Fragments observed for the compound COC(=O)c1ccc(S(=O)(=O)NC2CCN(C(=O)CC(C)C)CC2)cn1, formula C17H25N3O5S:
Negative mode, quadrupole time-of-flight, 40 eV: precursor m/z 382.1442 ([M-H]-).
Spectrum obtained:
> 100.0771 (9) <C5H10NO->
> 151.0514 (25)
> 175.1115 (9)
> 177.0670 (17)
> 215.0129 (4) <C7H7N2O4S->
> 234.1251 (100)
> 298.0865 (25) <C12H16N3O4S->
> 382.1435 (15) <C17H24N3O5S->
